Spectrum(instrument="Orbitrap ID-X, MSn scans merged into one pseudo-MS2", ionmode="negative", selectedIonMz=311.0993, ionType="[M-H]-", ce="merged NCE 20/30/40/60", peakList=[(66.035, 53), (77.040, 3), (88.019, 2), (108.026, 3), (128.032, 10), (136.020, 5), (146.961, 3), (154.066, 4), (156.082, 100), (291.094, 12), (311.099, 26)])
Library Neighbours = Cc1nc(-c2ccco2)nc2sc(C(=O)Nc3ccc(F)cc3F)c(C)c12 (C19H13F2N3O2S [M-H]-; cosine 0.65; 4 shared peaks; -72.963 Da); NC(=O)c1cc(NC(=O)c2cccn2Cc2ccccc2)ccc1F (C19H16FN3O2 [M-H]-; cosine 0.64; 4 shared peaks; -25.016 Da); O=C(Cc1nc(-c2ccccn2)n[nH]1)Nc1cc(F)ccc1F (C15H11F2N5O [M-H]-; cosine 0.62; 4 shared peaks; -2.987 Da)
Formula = C18H14F2N2O
Fragments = 291.094 C18H12FN2O-; 156.082 C11H10N-; 154.066 C11H8N-; 136.020 C7H3FNO-; 128.032 C6H4F2N-; 77.040 C6H5-; 66.035 C4H4N-
Smiles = O=C(Nc1cc(F)ccc1F)C(c1ccccc1)n1cccc1
